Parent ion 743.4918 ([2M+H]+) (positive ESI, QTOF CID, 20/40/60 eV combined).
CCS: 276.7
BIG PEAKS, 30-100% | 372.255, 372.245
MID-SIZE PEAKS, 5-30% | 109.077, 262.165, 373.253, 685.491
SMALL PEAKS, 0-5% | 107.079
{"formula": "C19H29N7O", "fragments": "262.165 C13H20N5O+, 109.077 C6H9N2+", "smiles": "CCn1nccc1CNC1CCN(c2nc(C(=O)N(C)C)nc(C)c2C)C1"}
